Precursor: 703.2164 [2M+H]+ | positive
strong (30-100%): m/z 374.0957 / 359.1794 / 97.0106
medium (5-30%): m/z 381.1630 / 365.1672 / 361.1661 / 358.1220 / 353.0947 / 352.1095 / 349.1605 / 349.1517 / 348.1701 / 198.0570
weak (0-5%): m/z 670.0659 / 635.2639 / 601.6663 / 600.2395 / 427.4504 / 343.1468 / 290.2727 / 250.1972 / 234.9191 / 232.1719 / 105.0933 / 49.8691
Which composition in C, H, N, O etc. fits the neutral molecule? C19H17N3O2S. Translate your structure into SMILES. O=C(c1ccc(=O)[nH]n1)N(Cc1cccs1)C1Cc2ccccc2C1. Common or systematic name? N-(2,3-dihydro-1H-inden-2-yl)-6-oxo-N-[(thiophen-2-yl)methyl]-1,6-dihydropyridazine-3-carboxamide. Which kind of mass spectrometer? Bruker timsTOF Pro 2. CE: 20/40/60 eV combined. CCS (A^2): 272.4.
